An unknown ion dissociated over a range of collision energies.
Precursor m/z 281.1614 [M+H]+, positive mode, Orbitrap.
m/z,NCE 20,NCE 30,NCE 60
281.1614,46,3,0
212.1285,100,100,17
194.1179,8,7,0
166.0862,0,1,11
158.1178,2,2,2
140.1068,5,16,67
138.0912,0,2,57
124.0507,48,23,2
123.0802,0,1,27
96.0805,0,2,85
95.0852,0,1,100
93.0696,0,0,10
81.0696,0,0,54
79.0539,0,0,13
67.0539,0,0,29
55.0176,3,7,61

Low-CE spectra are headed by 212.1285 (C11H18NO3+); high-CE spectra are headed by 95.0852 (C7H11+).
Q: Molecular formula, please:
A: C13H20N4O3
Q: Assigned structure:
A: O=C(O)CCC1CCCN(C(=O)CCn2cncn2)C1
